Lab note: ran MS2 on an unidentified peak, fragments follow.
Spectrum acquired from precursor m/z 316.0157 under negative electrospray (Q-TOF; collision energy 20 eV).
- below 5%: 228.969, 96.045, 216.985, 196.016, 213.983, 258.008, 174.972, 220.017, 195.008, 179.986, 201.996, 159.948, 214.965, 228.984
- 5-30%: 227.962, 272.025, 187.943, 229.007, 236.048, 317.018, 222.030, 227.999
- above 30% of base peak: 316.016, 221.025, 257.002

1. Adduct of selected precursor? [M-H]-
2. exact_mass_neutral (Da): 317.0222
3. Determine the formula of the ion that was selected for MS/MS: C13H12Cl2NO4-
4. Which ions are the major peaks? 257.002 C11H9Cl2NO2-; 227.962 C9H4Cl2NO2-; 221.025 C11H8ClNO2-
5. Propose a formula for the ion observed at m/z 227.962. C9H4Cl2NO2-
6. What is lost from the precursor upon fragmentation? C4H8O2 (C4H8O2) to 227.962
7. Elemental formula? C13H13Cl2NO4
8. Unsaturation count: 7
9. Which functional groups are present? carboxylic acid, amide, methoxy, benzene ring, aryl chloride
10. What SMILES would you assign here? COc1c(Cl)cc(C(=O)N(CC(=O)O)C2CC2)cc1Cl
